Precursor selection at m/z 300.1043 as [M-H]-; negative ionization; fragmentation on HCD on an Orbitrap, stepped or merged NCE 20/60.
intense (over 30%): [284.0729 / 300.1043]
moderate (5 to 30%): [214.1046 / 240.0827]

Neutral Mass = 301.1114
Candidate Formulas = C8H18F2N5O3P (+0.1 ppm), C17H16FNO3 (+0.5 ppm), C11H17FN5O2P (+3.9 ppm), C20H15NO2 (+4.3 ppm), C12H16F5NO2 (+4.8 ppm); 22 CHNOPSFCl formulas within 5 ppm
Formula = C17H16FNO3
Rdbe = 10
Smiles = CC1(C)CC(=O)c2c(O)cc(=O)n(-c3ccc(F)cc3)c2C1
